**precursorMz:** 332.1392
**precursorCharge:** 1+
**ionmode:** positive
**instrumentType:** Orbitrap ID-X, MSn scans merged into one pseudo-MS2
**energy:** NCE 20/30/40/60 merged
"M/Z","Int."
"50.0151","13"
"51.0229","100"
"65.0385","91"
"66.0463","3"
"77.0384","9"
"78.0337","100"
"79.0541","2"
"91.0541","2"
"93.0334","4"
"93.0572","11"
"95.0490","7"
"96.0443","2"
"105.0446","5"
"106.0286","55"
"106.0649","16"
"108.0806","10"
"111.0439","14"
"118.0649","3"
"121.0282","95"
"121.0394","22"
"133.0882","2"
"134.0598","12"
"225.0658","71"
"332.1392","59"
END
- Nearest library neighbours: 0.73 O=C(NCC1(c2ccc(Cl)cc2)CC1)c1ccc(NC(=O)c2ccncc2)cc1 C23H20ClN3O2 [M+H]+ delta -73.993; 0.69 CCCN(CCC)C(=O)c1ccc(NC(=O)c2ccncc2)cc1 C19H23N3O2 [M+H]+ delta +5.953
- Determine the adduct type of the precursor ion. [M+H]+
- Neutral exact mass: 331.1321
- Which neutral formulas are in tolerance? C20H17N3O2 (-0.5 ppm), C13H14FN9O (+4.2 ppm), C9H20ClF2N7O2 (-4.8 ppm); 29 CHNOPSFCl formulas within 5 ppm
- Which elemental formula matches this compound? C20H17N3O2
- Formula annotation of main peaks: 225.0658 C13H9N2O2+; 121.0394 C6H5N2O+; 106.0649 C7H8N+; 106.0286 C6H4NO+; 78.0337 C5H4N+
- What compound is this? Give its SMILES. CN(C(=O)c1ccc(NC(=O)c2ccncc2)cc1)c1ccccc1
